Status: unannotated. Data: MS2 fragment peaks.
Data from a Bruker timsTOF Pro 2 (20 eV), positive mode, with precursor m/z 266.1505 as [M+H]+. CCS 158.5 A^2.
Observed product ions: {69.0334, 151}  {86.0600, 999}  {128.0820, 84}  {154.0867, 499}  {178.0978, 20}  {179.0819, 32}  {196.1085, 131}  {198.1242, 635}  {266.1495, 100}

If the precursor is [M+H]+, then M = 266.1505 - 1.0073 = 265.1432 Da.
Considering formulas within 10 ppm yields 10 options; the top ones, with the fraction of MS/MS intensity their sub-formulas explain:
C13H19N3O3 +2.2 ppm, 100%
C11H24NO4P -4.0 ppm, 80%
C8H20ClN7O +5.4 ppm, 100%
C7H20N7O2P +6.1 ppm, 100%
Result: C13H19N3O3 (+2.2 ppm, RDBE 6). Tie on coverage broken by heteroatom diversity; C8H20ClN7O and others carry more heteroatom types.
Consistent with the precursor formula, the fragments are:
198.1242 C9H16N3O2+, loss of C4H4O
196.1085 C9H14N3O2+, loss of C4H6O
154.0867 C8H12NO2+, loss of C5H8N2O
86.0600 C4H8NO+, loss of C9H12N2O2
69.0334 C4H5O+, loss of C9H15N3O2
Cleaved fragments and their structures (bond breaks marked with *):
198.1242 *N1CCOCC1c1noc(C(C)C)n1
196.1085 *N1CCOCC1c1noc(C(C)C)n1
154.0867 *C1COCCN1C(=O)C1CC1
86.0600 *C1COCCN1*
Formula C13H19N3O3 - structure CC(C)c1nc(C2COCCN2C(=O)C2CC2)no1.
